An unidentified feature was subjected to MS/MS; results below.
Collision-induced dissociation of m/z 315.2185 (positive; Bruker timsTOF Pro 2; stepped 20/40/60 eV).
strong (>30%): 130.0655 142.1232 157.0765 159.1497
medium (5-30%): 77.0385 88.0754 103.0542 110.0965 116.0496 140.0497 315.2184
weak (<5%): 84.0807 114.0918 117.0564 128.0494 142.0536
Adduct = [M+H]+
Formula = C18H26N4O
Smiles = COCCN1CCC(NCc2c[nH]nc2-c2ccccc2)CC1
